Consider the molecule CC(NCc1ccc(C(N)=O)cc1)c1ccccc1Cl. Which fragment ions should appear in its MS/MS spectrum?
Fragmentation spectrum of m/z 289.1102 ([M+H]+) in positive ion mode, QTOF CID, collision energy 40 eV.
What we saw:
n,m/z,INTENSITY,Annotation
1,151.088,0.10,
2,139.031,0.75,C8H8Cl+
3,134.061,0.40,C8H8NO+
4,106.065,0.27,C7H8N+
5,103.055,1.00,C8H7+
6,91.054,0.11,C7H7+
7,77.039,0.17,C6H5+
